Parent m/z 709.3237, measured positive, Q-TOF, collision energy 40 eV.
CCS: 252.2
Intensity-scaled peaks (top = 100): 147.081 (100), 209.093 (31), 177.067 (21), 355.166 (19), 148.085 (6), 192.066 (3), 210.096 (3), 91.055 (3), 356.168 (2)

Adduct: [2M+H]+
Formula: C20H22N2O4
Fragments: 355.166 C20H23N2O4+, 209.093 C10H13N2O3+, 192.066 C10H10NO3+, 177.067 C9H9N2O2+, 147.081 C10H11O+
Rdbe: 11
Smiles: N(Cc1cccc(C(=O)OC)c1)C(=O)NC1CC(C)Oc2ccccc21
